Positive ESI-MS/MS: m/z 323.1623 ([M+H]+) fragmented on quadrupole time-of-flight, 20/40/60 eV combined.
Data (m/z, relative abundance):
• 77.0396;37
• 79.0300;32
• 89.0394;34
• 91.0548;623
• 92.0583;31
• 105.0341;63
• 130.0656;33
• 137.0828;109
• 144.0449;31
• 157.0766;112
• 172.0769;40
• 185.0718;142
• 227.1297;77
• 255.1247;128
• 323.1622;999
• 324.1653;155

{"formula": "C17H18N6O", "smiles": "Cc1nnc2n1CCN(C(=O)c1ccc(Cn3cccn3)cc1)C2"}
